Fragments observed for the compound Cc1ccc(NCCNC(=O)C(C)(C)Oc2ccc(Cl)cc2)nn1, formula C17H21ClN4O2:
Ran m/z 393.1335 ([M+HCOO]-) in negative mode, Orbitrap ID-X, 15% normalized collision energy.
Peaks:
above 30% of base peak: 347.1271, 261.0903, 44.9977.
